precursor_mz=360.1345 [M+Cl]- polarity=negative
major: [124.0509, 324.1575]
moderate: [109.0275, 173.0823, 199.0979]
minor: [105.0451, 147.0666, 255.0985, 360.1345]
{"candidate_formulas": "C16H19N7O (0.0 ppm), C16H27N3S2 (+1.4 ppm), C15H29ClFNOS (+2.6 ppm), C14H29FNO2PS (+3.2 ppm), C15H23N3O5 (+4.1 ppm); 17 CHNOPSFCl formulas within 5 ppm", "formula": "C16H19N7O", "rdbe": "11", "groups": "methoxy; piperazine; pyrimidine", "smiles": "O(C)c1cc(N2CCN(c3ncnc4cc(C)[nH]c34)CC2)ncn1", "instrument": "Orbitrap ID-X", "collision_energy": "NCE 15/20/60 merged"}
